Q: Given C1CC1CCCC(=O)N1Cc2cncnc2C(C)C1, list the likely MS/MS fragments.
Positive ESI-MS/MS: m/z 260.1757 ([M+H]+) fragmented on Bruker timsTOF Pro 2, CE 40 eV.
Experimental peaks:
{"mzs": [94.066, 96.081, 106.066, 121.077, 123.092, 133.077, 150.103], "intensities": [13, 24, 27, 100, 24, 49, 42], "annotation": ["C6H8N+", "C6H10N+", "C7H8N+", "C7H9N2+", "C7H11N2+", "C8H9N2+", "C8H12N3+"]}
